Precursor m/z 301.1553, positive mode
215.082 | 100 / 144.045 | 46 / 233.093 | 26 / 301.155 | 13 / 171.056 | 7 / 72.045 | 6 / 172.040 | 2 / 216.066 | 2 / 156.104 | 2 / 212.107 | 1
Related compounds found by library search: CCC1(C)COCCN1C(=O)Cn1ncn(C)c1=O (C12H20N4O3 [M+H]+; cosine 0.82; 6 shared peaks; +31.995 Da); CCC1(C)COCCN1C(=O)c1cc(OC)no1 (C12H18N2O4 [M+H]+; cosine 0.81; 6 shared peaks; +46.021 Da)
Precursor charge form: [M+H]+
What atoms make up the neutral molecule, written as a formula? C17H20N2O3
Best-matching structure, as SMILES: CCC1(C)COCCN1C(=O)c1cc(-c2ccccc2)no1
Which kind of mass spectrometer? Bruker timsTOF Pro 2
CE: 20 eV
CCS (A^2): 173.6
